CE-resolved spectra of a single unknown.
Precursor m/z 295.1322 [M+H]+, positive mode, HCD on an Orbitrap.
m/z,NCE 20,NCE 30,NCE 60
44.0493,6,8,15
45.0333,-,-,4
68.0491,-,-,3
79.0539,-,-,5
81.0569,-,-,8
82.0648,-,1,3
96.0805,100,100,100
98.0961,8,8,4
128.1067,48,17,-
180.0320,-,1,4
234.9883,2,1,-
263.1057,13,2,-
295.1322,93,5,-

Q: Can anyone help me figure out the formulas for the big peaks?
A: 263.1057 C13H16ClN4+; 128.1067 C7H14NO+; 96.0805 C6H10N+; 44.0493 C2H6N+
Q: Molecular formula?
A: C14H19ClN4O
Q: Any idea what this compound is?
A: 5-chloro-6-({[2-(methoxymethyl)pyrrolidin-2-yl]methyl}amino)-2-methylpyridine-3-carbonitrile
Q: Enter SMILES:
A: COCC1(CNc2nc(C)c(C#N)cc2Cl)CCCN1
